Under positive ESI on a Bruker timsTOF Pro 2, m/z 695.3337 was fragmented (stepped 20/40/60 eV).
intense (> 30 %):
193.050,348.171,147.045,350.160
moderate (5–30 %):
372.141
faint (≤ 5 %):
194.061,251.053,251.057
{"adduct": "[2M+H]+", "formula": "C21H21N3O2", "fragments": "348.171 C21H22N3O2+, 147.045 C9H7O2+", "rdbe": "13", "smiles": "N#Cc1ccccc1N1CCCN(C(=O)c2ccc3c(c2)CCO3)CC1"}
